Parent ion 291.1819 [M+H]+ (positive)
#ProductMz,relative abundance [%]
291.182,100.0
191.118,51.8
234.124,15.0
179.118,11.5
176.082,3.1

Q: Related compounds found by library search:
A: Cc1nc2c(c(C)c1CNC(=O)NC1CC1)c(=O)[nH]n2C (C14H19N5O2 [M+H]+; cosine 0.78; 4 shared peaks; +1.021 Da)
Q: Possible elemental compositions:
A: C8H22N10S (-1.2 ppm), C15H22N4O2 (+1.2 ppm), C12H23FN4O3 (-2.7 ppm), C10H23ClN8 (+4.1 ppm); 6 CHNOPSFCl formulas within 5 ppm
Q: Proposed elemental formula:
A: C15H22N4O2
Q: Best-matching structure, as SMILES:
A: CC1CN(c2ccc(CNC(=O)NC3CC3)cn2)CCO1
Q: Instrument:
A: Orbitrap ID-X
Q: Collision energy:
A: NCE 20%
